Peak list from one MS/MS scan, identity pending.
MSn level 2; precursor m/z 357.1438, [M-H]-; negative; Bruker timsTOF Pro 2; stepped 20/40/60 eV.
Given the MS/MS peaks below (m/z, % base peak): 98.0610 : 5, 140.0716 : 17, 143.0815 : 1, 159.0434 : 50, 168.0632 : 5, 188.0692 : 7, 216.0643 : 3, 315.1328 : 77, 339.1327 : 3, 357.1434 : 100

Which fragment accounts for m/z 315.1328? C15H18F3N2O2-. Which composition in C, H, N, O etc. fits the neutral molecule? C17H21F3N2O3. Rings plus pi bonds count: 7. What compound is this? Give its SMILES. c1c(C(F)(F)F)ccc(CNC(=O)C2(O)CCCN(C(C)=O)C2)c1C. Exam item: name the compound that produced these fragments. 1-acetyl-3-hydroxy-N-{[2-methyl-4-(trifluoromethyl)phenyl]methyl}piperidine-3-carboxamide.
